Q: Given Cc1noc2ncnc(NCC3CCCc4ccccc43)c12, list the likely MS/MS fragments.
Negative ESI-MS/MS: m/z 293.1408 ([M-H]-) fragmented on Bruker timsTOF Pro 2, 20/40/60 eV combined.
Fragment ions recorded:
[
> 149.0466[100] "C6H5N4O-"
> 293.1402[95] "C17H17N4O-"
> 161.0466[84] "C7H5N4O-"
> 106.0406[27] "C5H4N3-"
> 266.1289[15] "C16H16N3O-"
> 135.0433[6] "C6H5N3O-"
> 147.0315[6] "C6H3N4O-"
> 122.0348[6] "C5H4N3O-"
> 121.0392[4]
> 133.0517[3] "C6H5N4-"
> 91.0294[3]
> 78.0342[2]
> 134.0358[2] "C6H4N3O-"
]
Collision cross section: 191.5
